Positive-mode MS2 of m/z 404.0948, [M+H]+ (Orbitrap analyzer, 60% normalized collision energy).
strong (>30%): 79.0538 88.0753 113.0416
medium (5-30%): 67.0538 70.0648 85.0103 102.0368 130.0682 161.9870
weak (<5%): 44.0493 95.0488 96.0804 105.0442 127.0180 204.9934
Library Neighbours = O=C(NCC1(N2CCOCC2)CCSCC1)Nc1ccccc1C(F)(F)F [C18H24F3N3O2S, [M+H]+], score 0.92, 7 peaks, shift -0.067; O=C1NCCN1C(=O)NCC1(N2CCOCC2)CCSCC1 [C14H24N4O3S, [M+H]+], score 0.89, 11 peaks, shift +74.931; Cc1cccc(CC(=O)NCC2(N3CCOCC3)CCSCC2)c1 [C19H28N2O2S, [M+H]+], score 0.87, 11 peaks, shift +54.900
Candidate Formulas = C13H21ClF3N5S2 (-0.9 ppm), C8H22Cl2F2N7O3P (+2.1 ppm), C9H19F5N5O3PS (+2.2 ppm), C17H23Cl2N3O2S (-3.2 ppm); 98 CHNOPSFCl formulas within 5 ppm
Formula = C17H23Cl2N3O2S
Precursor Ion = C17H24Cl2N3O2S+
Fragments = 161.9870 C6H6Cl2N+; 130.0682 C6H12NS+; 113.0416 C6H9S+; 88.0753 C4H10NO+; 85.0103 C4H5S+
Smiles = O=C(NCC1(N2CCOCC2)CCSCC1)Nc1ccc(Cl)c(Cl)c1
